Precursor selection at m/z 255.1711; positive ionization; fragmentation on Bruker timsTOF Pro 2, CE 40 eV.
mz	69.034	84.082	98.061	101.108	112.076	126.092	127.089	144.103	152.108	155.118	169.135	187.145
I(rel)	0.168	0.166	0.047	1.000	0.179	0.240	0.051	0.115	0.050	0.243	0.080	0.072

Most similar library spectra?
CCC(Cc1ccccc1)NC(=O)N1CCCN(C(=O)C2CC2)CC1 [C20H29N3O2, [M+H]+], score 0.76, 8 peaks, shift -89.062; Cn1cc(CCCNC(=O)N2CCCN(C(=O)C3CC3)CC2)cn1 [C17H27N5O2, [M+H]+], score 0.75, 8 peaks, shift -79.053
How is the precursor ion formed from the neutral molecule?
[M+H]+
Formula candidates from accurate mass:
C13H22N2O3 (+3.1 ppm), C11H24F2N2S (+3.9 ppm), C8H23ClN6O (+6.4 ppm), C13H22F4 (-7.6 ppm); 8 CHNOPSFCl formulas within 10 ppm
Which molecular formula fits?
C13H22N2O3
Precursor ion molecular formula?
C13H23N2O3+
Which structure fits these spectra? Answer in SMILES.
COCCC(=O)N1CCCN(C(=O)C2CC2)CC1
